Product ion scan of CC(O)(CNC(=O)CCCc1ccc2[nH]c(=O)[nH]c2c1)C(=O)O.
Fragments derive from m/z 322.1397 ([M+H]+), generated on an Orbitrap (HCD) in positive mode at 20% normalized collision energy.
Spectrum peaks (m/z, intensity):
74.0597 63 C3H8NO+
120.0652 548 C4H10NO3+
203.0815 999 C11H11N2O2+
322.1391 28 C15H20N3O5+
